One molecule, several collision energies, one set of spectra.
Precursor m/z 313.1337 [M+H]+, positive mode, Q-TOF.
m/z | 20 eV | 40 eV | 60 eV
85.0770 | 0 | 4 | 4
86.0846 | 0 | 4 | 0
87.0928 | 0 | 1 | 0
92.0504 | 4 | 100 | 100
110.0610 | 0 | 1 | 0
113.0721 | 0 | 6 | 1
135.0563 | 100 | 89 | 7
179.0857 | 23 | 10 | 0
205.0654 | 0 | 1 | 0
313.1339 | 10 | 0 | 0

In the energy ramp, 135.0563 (C7H7N2O+) starts as the base peak and 92.0504 (C6H6N+) ends as it.
- What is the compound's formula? C13H20N4O3S
- What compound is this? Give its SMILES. CCS(=O)(=O)N1CCN(C(=O)NCc2ccccn2)CC1
- Proposed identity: 4-(ethanesulfonyl)-N-[(pyridin-2-yl)methyl]piperazine-1-carboxamide
